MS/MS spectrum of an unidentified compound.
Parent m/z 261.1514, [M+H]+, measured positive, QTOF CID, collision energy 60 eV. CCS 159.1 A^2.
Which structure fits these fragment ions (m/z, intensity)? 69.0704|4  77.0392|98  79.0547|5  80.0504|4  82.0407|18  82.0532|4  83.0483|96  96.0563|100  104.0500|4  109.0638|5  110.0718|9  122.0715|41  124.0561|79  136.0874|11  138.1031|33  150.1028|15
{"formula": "C14H17FN4", "groups": "aniline nitrogen, benzene ring, aryl fluoride", "smiles": "Fc1ccccc1NCc1nnc2n1CCCCC2"}
